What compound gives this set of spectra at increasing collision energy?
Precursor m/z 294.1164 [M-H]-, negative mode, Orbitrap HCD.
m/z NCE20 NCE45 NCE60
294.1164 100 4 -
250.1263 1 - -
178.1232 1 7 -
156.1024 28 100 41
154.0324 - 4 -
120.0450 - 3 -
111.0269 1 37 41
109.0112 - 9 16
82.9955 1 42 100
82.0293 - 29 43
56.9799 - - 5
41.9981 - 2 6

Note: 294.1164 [C15H20NO3S-] is the top peak at low CE, replaced by 82.9955 [C4H3S-] once the energy is high.
Q: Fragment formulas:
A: 156.1024 C8H14NO2-; 111.0269 C6H7S-; 109.0112 C6H5S-; 82.9955 C4H3S-; 82.0293 C4H4NO-
Q: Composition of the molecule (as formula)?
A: C15H21NO3S
Q: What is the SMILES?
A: O=C(O)CCC1CCN(C(=O)CCc2cccs2)CC1
